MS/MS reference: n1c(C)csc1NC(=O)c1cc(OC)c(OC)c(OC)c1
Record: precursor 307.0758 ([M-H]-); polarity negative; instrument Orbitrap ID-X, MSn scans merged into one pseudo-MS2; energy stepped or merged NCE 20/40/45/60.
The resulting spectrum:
data = {
    112.010: (100, "C4H4N2S-"),
    307.076: (52, "C14H15N2O4S-"),
    69.988: 50,
    41.014: 47,
    70.983: 9,
    292.053: (8, "C13H12N2O4S-"),
    277.028: (6, "C12H9N2O4S-"),
    205.025: 5,
    220.049: 5,
    235.072: 4,
    221.056: 3
}
